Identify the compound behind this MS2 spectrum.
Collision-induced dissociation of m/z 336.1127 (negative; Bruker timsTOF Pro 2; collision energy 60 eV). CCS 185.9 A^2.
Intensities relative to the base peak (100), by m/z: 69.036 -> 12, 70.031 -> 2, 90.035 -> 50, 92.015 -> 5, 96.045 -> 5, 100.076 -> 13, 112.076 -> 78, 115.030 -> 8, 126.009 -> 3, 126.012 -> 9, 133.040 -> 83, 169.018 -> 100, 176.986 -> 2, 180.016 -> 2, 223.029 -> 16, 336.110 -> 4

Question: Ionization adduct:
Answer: [M-H]-
Question: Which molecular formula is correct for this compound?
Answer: C16H20ClN3O3
Question: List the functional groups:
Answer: amide, lactam, benzene ring, aryl chloride
Question: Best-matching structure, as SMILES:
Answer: C1(C(=O)Nc2ccc(C(N)=O)c(Cl)c2)CCC(=O)N(C(C)C)C1
